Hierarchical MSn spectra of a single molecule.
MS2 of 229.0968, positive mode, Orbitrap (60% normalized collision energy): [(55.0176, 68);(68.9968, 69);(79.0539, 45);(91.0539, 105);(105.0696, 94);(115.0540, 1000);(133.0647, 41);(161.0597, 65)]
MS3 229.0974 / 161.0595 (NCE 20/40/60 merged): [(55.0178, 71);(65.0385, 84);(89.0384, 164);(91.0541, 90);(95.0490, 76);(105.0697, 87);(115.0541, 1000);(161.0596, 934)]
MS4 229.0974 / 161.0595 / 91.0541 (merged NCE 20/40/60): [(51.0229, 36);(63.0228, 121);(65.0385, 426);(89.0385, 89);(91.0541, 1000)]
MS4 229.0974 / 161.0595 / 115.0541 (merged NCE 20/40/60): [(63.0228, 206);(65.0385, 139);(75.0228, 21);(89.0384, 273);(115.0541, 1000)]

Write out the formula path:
C13H13N2O2+, minus C3H4N2 gives C10H9O2+, minus C3H2O2 gives C7H7+
C13H13N2O2+, minus C3H4N2 gives C10H9O2+, minus CH2O2 gives C9H7+
State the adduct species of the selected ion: [M+H]+. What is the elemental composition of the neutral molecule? C13H12N2O2. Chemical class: Cinnamic acids. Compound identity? ozagrel. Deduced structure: O=C(O)C=Cc1ccc(Cn2ccnc2)cc1.
